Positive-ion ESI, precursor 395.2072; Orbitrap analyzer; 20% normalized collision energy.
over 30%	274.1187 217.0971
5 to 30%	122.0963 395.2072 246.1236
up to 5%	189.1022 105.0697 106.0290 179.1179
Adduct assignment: [M+H]+
What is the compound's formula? C22H26N4O3
Which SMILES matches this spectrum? O=C(CNC(=O)C1CCCN(C(=O)c2ccncc2)C1)NCCc1ccccc1
Structure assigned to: N-(2-phenylethyl)-2-{[1-(pyridine-4-carbonyl)piperidin-3-yl]formamido}acetamide
